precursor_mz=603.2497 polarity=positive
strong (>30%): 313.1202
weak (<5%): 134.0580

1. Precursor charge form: [2M+Na]+
2. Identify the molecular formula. C12H22N2O4S
3. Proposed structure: O=C(O)C1CCN(S(=O)(=O)N2CCCCCC2)CC1
4. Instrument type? Bruker timsTOF Pro 2
5. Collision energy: 60 eV
6. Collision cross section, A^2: 231.5
